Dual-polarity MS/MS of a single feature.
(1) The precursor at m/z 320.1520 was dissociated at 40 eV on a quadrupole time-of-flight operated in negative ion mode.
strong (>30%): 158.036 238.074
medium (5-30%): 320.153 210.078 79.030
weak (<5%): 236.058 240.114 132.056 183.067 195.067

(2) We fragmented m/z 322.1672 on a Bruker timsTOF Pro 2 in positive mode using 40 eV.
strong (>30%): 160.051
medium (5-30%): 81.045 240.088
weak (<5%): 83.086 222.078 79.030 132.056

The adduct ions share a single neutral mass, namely 321.1593 from 320.1520 as [M-H]-; 321.1599 from 322.1672 as [M+H]+.
Q: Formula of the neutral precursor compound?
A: C18H19N5O
Q: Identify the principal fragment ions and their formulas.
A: from the [M+H]+ precursor, 240.088 C12H10N5O+, 160.051 C8H6N3O+, 81.045 C4H5N2+
Q: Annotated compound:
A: N-(1-cyclohexyl-1H-1,3-benzodiazol-2-yl)pyrimidine-4-carboxamide
Q: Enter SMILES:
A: c1(NC(=O)c2ccncn2)nc2ccccc2n1C1CCCCC1
